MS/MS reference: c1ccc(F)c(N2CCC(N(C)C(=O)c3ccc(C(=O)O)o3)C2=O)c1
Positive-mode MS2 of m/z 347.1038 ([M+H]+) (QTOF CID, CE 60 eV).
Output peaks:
77.039 30
95.013 15 C5H3O2+
96.037 3 C6H5F+
104.050 3
122.041 3 C7H5FN+
124.057 100 C7H7FN+
139.003 32
Collision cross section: 178.9
